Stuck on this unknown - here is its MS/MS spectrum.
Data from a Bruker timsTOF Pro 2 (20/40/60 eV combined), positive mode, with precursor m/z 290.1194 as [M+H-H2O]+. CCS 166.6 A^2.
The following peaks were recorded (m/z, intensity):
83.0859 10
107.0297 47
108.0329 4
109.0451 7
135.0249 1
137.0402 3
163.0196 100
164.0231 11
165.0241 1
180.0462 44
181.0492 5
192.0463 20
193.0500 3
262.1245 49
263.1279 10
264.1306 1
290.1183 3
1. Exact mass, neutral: 307.1220
2. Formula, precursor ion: C16H17FNO3+
3. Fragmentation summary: 262.1245 C15H17FNO2+, 163.0196 C9H4FO2+, 107.0297 C7H4F+
4. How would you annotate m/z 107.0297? C7H4F+
5. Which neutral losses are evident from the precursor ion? CO (carbon monoxide) to 262.1245
6. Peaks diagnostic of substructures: 109.0451 = fluorobenzyl
7. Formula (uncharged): C16H18FNO4
8. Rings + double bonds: 8
9. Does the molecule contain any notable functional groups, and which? carboxylic acid, amide, benzene ring, furan, aryl fluoride
10. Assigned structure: CCC(CC)(CNC(=O)c1cc2cccc(F)c2o1)C(=O)O
